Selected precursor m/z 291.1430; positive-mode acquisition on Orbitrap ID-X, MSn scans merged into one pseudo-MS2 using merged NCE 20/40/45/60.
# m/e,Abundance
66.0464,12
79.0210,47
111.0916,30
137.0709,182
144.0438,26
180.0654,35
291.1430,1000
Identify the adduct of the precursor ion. [M+Na]+. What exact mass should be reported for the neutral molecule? 268.1535. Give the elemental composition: C12H20N4O3. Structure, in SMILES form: Cn1cnn(CC(=O)NCC2(O)CCCCC2)c1=O.
